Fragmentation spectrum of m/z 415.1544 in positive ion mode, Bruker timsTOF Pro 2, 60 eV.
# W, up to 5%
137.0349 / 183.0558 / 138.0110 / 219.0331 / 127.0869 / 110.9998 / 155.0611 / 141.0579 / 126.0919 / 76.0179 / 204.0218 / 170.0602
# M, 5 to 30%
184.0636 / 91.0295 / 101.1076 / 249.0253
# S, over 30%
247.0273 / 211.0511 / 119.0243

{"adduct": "[M+H]+", "fragments": "247.0273 C12H8ClN2O2+, 211.0511 C12H7N2O2+, 119.0243 C6H3N2O+, 101.1076 C5H13N2+, 91.0295 C5H3N2+", "formula": "C21H23ClN4O3", "rdbe": "12", "smiles": "O=C(Nc1ccnc(Oc2ccccc2Cl)c1)N1CCCN(C(=O)C2CC2)CC1"}
